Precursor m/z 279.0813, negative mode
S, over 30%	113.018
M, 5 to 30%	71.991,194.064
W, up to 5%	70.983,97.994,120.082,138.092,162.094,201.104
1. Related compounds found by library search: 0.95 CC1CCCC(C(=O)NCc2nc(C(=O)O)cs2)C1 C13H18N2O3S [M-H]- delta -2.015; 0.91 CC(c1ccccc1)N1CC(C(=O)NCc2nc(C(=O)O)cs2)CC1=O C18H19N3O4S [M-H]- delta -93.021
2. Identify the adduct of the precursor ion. [M-H]-
3. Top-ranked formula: C13H16N2O3S
4. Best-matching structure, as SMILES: O=C(O)c1csc(CNC(=O)C2CC3CCC2C3)n1
5. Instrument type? Bruker timsTOF Pro 2
6. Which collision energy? 40 eV
7. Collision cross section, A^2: 175.4
